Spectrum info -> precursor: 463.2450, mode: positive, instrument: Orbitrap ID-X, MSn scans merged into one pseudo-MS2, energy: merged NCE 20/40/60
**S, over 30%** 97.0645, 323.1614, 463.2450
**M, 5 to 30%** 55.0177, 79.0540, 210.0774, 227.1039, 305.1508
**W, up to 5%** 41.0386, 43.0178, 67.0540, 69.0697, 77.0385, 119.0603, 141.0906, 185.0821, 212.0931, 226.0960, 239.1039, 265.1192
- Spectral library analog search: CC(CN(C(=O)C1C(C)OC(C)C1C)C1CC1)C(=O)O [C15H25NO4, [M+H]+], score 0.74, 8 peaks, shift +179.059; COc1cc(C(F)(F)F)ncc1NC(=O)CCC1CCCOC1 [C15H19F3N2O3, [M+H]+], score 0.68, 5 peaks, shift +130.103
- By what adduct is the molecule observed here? [M+H]+
- Neutral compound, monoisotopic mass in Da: 462.2379
- Formula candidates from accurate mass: C25H30N6O3 (-0.5 ppm), C18H36ClN8O2P (-2.2 ppm), C19H41Cl2FN4OS (+3.3 ppm), C20H38F4N2OS2 (+3.4 ppm), C20H40ClFO8 (-4.0 ppm); 83 CHNOPSFCl formulas within 5 ppm
- Assigned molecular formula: C25H30N6O3
- Candidate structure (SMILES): Nc1ccc(-c2nc(N3CC4CCC(C3)O4)c3cnn(C4CCC5(CC4)OCCO5)c3n2)cc1
